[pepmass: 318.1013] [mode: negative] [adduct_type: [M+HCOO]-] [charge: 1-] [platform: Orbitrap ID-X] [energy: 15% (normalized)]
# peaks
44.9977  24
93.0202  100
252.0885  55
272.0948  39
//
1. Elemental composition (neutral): C13H12FN5O
2. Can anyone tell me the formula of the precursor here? C14H13FN5O3-
3. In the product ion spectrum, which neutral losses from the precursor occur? CH2O2 (formic acid from the adduct) to 272.0948
4. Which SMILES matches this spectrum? C(C(=O)N(C)Cc1ccccc1F)n1cnc(C#N)n1
